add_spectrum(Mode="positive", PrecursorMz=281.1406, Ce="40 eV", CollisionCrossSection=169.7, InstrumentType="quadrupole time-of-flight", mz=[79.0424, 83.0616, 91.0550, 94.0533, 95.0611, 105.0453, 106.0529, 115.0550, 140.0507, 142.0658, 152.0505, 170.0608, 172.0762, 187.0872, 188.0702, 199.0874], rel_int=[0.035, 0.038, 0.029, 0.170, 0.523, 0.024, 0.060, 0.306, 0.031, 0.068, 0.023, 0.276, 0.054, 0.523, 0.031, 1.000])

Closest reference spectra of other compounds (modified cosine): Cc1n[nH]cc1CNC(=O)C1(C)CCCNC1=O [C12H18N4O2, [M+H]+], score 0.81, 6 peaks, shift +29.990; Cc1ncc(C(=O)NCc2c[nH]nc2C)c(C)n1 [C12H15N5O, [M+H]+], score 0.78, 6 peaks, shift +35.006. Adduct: [M+H]+. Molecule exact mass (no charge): 280.1324. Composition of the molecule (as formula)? C16H16N4O. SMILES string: Cc1n[nH]cc1CNc1ccc(Oc2ccccc2)cn1.
